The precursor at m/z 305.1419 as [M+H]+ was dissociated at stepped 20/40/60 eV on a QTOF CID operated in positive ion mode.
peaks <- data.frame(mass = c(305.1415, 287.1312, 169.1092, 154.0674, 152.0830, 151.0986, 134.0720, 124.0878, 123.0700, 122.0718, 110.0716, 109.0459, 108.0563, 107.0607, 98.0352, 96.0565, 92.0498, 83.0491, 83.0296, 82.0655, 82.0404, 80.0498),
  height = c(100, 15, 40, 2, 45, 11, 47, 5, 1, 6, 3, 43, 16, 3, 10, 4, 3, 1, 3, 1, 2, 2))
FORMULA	C15H17FN4O2
SMILES	c1(CC(=O)NCC2CCC(c3ncn[nH]3)O2)ccccc1F
NAME	2-(2-fluorophenyl)-N-{[(2R,5S)-5-(1H-1,2,4-triazol-5-yl)oxolan-2-yl]methyl}acetamide
